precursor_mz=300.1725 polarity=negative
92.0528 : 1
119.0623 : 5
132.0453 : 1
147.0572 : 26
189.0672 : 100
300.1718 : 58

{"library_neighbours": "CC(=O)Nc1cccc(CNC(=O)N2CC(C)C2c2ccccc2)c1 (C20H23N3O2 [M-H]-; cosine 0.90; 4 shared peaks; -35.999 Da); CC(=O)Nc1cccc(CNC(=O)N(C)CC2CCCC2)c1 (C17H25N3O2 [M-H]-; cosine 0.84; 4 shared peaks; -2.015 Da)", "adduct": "[M-H]-", "formula": "C17H23N3O2", "precursor_ion": "C17H22N3O2-", "fragments": "189.0672 C10H9N2O2-; 147.0572 C8H7N2O-; 119.0623 C7H7N2-", "groups": "amide, urea, benzene ring, piperidine", "smiles": "C=CC1CCN(C(=O)NCc2cccc(NC(C)=O)c2)CC1", "name": "N-[(3-acetamidophenyl)methyl]-4-ethenylpiperidine-1-carboxamide", "instrument": "Bruker timsTOF Pro 2", "collision_energy": "20/40/60 eV combined", "ccs": "175.4"}
